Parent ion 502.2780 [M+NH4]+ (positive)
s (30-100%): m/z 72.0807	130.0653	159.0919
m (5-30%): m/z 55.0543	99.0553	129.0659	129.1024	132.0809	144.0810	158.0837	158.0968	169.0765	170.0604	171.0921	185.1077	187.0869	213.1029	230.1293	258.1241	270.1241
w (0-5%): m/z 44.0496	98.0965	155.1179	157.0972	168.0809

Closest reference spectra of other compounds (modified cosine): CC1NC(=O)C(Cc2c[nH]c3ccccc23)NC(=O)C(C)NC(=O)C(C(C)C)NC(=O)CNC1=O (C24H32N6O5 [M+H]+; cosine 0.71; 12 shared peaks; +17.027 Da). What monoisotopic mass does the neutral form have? 484.2434. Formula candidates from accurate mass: C29H37FO3S (-1.2 ppm), C13H35ClF2N10O5 (-1.4 ppm), C24H32N6O5 (+1.6 ppm), C23H43Cl2FN2OS (-3.2 ppm), C24H33ClN8O (-5.0 ppm); 93 CHNOPSFCl formulas within 5 ppm. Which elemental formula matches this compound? C24H32N6O5. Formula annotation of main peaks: 159.0919 C10H11N2+; 132.0809 C9H10N+; 130.0653 C9H8N+; 72.0807 C4H10N+. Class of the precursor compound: Carboxylic acids and derivatives / Amino acids, peptides, and analogues. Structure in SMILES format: CC1NC(=O)CNC(=O)C(C(C)C)NC(=O)C(C)NC(=O)C(Cc2c[nH]c3ccccc23)NC1=O. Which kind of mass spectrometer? Orbitrap ID-X. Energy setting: NCE 60%.
